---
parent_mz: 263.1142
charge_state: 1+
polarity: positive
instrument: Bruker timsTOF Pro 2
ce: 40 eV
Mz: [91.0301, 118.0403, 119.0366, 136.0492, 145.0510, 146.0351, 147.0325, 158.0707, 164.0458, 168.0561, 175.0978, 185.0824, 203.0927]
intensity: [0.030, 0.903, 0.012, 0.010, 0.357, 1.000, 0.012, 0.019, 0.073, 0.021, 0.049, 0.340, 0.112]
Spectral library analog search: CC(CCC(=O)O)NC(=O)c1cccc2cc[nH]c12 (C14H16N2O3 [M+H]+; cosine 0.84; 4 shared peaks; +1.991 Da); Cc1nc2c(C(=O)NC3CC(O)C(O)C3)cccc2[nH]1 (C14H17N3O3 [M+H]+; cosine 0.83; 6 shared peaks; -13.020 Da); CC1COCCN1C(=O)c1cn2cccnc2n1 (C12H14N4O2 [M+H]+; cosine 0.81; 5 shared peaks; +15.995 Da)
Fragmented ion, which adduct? [M+H]+
Which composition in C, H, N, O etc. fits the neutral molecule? C12H14N4O3
Assigned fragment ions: 203.0927 C10H11N4O+; 185.0824 C10H9N4+; 146.0351 C7H4N3O+; 145.0510 C7H5N4+; 118.0403 C6H4N3+
Structure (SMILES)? CCC(NC(=O)c1ccnc2[nH]cnc12)C(=O)OC
What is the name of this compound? methyl 2-({3H-imidazo[4,5-b]pyridin-7-yl}formamido)butanoate
